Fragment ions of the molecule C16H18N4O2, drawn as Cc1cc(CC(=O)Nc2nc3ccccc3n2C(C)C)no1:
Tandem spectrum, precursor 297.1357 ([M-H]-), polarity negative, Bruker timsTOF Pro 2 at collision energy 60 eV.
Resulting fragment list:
[82.0297,14] C4H4NO-
[94.0294,2] C5H4NO-
[131.0493,11]
[132.0571,100] C7H6N3-
[142.0406,3] C8H4N3-
Collision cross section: 175.8
